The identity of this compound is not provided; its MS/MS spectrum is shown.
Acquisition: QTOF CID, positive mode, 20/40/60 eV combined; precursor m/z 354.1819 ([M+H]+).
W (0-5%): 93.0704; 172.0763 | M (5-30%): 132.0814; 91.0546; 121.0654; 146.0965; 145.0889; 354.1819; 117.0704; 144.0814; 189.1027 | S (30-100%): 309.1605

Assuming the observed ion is [M+H]+, M is 354.1819 - 1.0073 = 353.1746 Da.
46 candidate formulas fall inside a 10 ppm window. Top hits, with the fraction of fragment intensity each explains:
C20H23N3O3 +1.9 ppm, 100%
C10H21F2N9O3 +3.1 ppm, 76%
C15H24ClN7O +4.4 ppm, 100%
C14H24N7O2P +4.9 ppm, 100%
Tie-break: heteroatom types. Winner C20H23N3O3 (+1.9 ppm, RDBE 11); runner-up C15H24ClN7O needs more element kinds.
Candidate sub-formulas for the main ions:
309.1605 C19H21N2O2+, loss of formamide (or NH3 + CO) (CH3NO)
189.1027 C11H13N2O+, loss of C9H11NO2
146.0965 C10H12N+, loss of C10H12N2O3
145.0889 C10H11N+, loss of C10H13N2O3
144.0814 C10H10N+, loss of C10H14N2O3
132.0814 C9H10N+, loss of C11H14N2O3
121.0654 C8H9O+, loss of C12H15N3O2
117.0704 C9H9+, loss of C11H15N3O3
91.0546 C7H7+, loss of C13H17N3O3; benzyl/tropylium
Annotation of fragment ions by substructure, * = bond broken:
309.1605 *C1c2ccccc2CCN1CC(=O)NCc1ccccc1OC
189.1027 *CN1CCc2ccccc2C1C(N)=O
146.0965 *CN1CCc2ccccc2C1*
145.0889 *CN1CCc2ccccc2C1*
With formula C20H23N3O3, the structure that explains the spectrum is COc1ccccc1CNC(=O)CN1CCc2ccccc2C1C(N)=O.
